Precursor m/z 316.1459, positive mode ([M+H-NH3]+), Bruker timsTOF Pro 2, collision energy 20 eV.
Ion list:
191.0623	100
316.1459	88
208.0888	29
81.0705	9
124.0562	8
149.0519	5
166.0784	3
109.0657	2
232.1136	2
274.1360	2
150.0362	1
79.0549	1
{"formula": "C17H21FN4O2", "name": "3-amino-N-[(2-fluorophenyl)(5-methyl-1,2,4-oxadiazol-3-yl)methyl]cyclohexane-1-carboxamide", "smiles": "Cc1nc(C(NC(=O)C2CCCC(N)C2)c2ccccc2F)no1"}
